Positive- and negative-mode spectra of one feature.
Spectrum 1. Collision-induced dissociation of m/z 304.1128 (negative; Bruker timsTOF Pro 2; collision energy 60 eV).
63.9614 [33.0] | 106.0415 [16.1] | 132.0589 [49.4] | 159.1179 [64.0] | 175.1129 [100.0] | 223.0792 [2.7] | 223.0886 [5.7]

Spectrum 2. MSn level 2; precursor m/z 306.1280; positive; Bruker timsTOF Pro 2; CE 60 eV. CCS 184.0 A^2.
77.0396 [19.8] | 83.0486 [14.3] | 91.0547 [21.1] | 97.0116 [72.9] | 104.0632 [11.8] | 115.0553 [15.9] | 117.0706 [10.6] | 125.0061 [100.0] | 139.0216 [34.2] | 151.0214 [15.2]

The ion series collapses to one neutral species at 305.1201 from 304.1128 as [M-H]-, 305.1207 from 306.1280 as [M+H]+.
FORMULA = C15H19N3O2S
FRAGMENTS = from the [M+H]+ precursor, 139.0216 C7H7OS+; 125.0061 C6H5OS+; 97.0116 C5H5S+; 91.0547 C7H7+; 77.0396 C6H5+
SMILES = O=S(=O)(Cc1c[nH]nn1)c1ccc(C2CCCCC2)cc1
